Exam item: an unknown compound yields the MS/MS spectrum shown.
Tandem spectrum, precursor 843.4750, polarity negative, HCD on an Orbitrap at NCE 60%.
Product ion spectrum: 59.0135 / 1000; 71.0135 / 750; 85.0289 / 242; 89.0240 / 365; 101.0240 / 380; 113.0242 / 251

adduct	[M+HCOO]-
formula	C42H70O14
groups	alcohol; glycoside; steroid-type tetracycle
smiles	CC(=CCCC(CO)C1CCC2(C)C3CCC4C(C)(C)C(OC5OC(CO)C(O)C(O)C5O)CC(O)C45CC35CCC12C)COC1OC(CO)C(O)C(O)C1O
